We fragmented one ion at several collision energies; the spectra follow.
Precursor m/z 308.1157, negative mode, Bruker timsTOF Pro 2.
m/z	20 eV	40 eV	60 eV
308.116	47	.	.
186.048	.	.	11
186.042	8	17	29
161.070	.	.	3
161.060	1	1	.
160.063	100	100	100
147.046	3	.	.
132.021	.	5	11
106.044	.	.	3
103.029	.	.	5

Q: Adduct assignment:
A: [M-H]-
Q: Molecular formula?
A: C16H15N5O2
Q: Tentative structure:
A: COc1ccc(CC(=O)Nc2nnc(-c3ccccn3)[nH]2)cc1
Q: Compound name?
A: 2-(4-methoxyphenyl)-N-[5-(pyridin-2-yl)-4H-1,2,4-triazol-3-yl]acetamide
